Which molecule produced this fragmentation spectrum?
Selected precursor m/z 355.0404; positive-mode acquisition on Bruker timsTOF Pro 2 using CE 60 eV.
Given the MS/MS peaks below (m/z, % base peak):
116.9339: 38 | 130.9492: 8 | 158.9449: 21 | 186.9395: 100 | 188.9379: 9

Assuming [M+H]+, what neutral mass results? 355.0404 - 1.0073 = 354.0331 Da.
Allowing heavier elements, C13H15BrN4O3 fits at +1.0 ppm (RDBE 8).
Main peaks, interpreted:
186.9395 C6H4BrO2+, loss of C7H12N4O
158.9449 C5H4BrO+, loss of C8H12N4O2
130.9492 C4H4Br+, loss of C9H12N4O3
116.9339 C3H2Br+, loss of C10H14N4O3
Annotation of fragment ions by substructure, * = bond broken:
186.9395 *C(=O)c1cc(Br)oc1C
158.9449 *c1cc(Br)oc1C
Everything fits 5-[1-(5-bromo-2-methylfuran-3-carbonyl)piperidin-2-yl]-2,3-dihydro-1H-1,2,4-triazol-3-one, C13H15BrN4O3, SMILES Cc1oc(Br)cc1C(=O)N1CCCCC1c1nc(=O)[nH][nH]1.
